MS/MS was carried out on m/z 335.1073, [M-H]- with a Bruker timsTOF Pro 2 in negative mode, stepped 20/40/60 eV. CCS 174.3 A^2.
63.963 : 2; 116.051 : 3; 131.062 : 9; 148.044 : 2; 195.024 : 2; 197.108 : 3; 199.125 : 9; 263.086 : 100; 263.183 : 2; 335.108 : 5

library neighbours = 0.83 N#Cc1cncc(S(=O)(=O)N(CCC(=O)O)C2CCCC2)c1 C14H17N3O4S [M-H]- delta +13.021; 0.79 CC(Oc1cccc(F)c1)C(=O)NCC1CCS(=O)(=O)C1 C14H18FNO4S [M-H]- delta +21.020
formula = C16H20N2O4S
fragments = 263.086 C13H15N2O2S-
smiles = N#CCc1cccc(S(=O)(=O)N(CCC(=O)O)C2CCCC2)c1
